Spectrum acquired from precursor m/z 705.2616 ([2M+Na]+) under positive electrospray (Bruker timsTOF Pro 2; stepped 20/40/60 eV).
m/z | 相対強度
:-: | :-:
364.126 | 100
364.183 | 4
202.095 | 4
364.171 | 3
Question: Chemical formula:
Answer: C16H18F3N3O2
Question: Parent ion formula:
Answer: C32H36F6N6NaO4+
Question: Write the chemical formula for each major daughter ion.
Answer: 202.095 C9H13N3NaO+
Question: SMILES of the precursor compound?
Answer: CC(Oc1ccccc1C(F)(F)F)C(=O)N(C)Cc1cnn(C)c1
